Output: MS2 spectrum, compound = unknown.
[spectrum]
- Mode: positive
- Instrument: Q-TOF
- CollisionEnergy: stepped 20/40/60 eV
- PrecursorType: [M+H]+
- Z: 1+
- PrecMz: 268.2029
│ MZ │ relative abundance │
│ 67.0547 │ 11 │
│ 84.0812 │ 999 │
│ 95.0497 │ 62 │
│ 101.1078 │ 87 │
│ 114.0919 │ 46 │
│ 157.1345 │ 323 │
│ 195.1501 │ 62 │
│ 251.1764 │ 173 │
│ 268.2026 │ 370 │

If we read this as [M+H]+, the neutral should be 268.2029 - 1.0073 = 267.1956 Da.
A 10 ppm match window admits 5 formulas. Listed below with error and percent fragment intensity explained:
C11H26FN3O3 -0.7 ppm, 5%
C7H25N9S +1.0 ppm, 71%
C14H25N3O2 +3.5 ppm, 100%
C9H26ClN7 +6.7 ppm, 15%
C7H22FN9O +9.3 ppm, 68%
Fragment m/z 157.1345 (C8H17N2O+) is derivable from C14H25N3O2 only; C7H25N9S lacks the atoms for it.
C14H25N3O2 accounts for the largest share of fragment intensity and is selected (+3.5 ppm, RDBE 4).
Fragment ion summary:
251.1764 C14H23N2O2+, loss of ammonia (H3N)
157.1345 C8H17N2O+, loss of C6H9NO
101.1078 C5H13N2+, loss of C9H13NO2
95.0497 C6H7O+, loss of C8H19N3O
84.0812 C5H10N+, loss of C9H16N2O2
Explained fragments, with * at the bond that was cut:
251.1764 *C1(C(=O)N2CCCN(C(=O)CC)CC2)CCCC1
157.1345 *N1CCCN(C(=O)CC)CC1
101.1078 *N1CCCN(*)CC1
95.0497 *C(=O)C1(*)CCCC1
These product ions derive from CCC(=O)N1CCCN(C(=O)C2(N)CCCC2)CC1, molecular formula C14H25N3O2.
